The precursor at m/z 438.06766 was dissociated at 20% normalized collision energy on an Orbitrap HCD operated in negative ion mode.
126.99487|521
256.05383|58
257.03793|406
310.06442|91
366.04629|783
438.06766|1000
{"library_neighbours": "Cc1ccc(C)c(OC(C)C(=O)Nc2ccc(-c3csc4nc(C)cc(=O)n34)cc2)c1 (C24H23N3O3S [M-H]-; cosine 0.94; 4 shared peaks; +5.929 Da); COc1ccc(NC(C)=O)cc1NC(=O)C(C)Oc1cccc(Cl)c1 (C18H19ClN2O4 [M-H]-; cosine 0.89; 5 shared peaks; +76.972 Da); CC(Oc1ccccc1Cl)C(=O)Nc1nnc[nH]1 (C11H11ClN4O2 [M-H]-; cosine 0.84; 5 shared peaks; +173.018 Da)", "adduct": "[M-H]-", "formula": "C22H18ClN3O3S", "fragments": "366.04629 C19H13ClN3OS-; 257.03793 C15H10ClO2-; 256.05383 C15H11ClNO-", "smiles": "CC(Oc1cccc(Cl)c1)C(=O)Nc1ccc2c(c1)Sc1ncccc1C(=O)N2C"}
